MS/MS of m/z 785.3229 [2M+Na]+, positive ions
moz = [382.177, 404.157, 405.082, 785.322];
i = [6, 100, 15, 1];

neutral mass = 381.1664
formula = C19H22F3N3O2
rdbe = 9
instrument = Bruker timsTOF Pro 2
collision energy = 20 eV
ccs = 264.0
